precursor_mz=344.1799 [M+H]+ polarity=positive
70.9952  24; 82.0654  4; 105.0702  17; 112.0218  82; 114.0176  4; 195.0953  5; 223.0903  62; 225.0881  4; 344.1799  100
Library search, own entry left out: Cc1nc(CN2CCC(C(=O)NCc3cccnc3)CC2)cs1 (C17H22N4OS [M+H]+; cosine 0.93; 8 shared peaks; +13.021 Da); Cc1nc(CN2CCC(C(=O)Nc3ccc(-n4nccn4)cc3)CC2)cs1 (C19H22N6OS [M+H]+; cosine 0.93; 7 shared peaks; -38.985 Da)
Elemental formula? C19H25N3OS
What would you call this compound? 1-[(2-methyl-1,3-thiazol-4-yl)methyl]-N-[(2-methylphenyl)methyl]piperidine-4-carboxamide
SMILES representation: Cc1nc(CN2CCC(C(=O)NCc3ccccc3C)CC2)cs1
MS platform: Bruker timsTOF Pro 2
Collision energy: stepped 20/40/60 eV
Collision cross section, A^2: 186.2
